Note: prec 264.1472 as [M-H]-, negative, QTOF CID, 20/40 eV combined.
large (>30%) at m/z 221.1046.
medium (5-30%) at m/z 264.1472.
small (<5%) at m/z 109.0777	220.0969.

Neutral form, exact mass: 265.1539. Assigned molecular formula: C12H19N5O2. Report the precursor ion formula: C12H18N5O2-. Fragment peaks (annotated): 221.1046 C10H13N4O2-; 220.0969 C10H12N4O2-; 109.0777 C6H9N2-. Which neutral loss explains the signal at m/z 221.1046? C2H5N. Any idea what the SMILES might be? CC(C)n1ccc(CNC(=O)C2CN(C)C(=O)N2)n1.
